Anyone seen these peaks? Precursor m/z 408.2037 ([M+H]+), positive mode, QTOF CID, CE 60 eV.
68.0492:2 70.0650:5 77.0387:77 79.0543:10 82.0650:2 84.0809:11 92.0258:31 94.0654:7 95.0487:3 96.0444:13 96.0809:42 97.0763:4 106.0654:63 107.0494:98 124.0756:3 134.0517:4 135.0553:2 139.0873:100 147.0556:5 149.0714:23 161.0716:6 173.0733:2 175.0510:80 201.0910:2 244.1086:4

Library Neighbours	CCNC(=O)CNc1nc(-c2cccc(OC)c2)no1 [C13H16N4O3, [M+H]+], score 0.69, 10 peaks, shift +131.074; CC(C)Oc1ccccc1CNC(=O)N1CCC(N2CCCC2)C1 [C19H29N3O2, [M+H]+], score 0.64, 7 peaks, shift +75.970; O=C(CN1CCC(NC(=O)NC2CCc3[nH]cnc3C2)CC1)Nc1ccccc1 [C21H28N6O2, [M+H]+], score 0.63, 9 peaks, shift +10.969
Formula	C22H25N5O3
Fragments	175.0510 C9H7N2O2+, 139.0873 C7H11N2O+, 107.0494 C7H7O+, 106.0654 C7H8N+, 77.0387 C6H5+
Diagnostic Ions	84.0809 = tetrahydropyridinium (piperidine type); 77.0387 = phenyl
Rdbe	13
Name	2-(4-{[3-(3-methoxyphenyl)-1,2,4-oxadiazol-5-yl]amino}piperidin-1-yl)-N-phenylacetamide
Smiles	COc1cccc(-c2noc(NC3CCN(CC(=O)Nc4ccccc4)CC3)n2)c1
